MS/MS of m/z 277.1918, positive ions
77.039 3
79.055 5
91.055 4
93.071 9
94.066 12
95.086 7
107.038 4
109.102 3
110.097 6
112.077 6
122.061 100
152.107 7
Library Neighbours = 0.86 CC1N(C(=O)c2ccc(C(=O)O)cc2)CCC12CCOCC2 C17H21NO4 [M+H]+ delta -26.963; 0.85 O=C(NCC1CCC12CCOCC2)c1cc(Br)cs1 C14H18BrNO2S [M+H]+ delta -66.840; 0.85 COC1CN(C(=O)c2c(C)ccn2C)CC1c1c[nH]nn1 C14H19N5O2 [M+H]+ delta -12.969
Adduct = [M+H]+
Candidate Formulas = C16H24N2O2 (+2.7 ppm), C14H29O3P (-3.3 ppm), C13H28N2O2S (-9.5 ppm); 8 CHNOPSFCl formulas within 10 ppm
Formula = C16H24N2O2
Precursor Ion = C16H25N2O2+
Groups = amide, pyrrolidine
Smiles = C(C)c1[nH]ccc1C(=O)N1CCC2(CCOCC2)C1C
Instrument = Bruker timsTOF Pro 2
Collision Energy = 40 eV
Ccs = 166.3
